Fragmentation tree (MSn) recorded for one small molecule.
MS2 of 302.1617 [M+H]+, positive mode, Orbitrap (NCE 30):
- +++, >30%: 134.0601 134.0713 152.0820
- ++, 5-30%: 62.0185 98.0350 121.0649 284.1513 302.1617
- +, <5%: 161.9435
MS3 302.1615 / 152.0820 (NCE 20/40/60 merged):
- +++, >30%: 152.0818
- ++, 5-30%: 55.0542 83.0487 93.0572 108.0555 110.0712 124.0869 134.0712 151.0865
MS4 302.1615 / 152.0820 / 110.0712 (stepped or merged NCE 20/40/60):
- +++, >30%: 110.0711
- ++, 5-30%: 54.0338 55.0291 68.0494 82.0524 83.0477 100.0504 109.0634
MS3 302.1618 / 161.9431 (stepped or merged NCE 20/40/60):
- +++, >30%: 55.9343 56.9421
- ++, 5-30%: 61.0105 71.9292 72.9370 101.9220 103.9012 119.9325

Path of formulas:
C15H20N5O2+, minus C8H10N2O gives C7H10N3O+, minus C2H2O gives C5H8N3+
Question: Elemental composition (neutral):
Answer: C15H19N5O2
Question: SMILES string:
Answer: CCc1cnccc1C(=O)NCC1CCC(c2ncn[nH]2)O1
